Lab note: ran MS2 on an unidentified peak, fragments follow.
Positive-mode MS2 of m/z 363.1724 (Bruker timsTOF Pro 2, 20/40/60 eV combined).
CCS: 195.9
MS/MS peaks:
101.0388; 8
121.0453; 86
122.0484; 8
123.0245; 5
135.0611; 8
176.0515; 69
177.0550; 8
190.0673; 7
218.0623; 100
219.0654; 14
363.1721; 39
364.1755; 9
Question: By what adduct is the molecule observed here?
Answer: [M+H]+
Question: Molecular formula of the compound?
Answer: C19H23FN2O4
Question: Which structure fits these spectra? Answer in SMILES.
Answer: CCOC1CC(NC(=O)CCc2ncc(-c3ccccc3F)o2)C1OC
Question: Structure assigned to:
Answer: N-(3-ethoxy-2-methoxycyclobutyl)-3-[5-(2-fluorophenyl)-1,3-oxazol-2-yl]propanamide
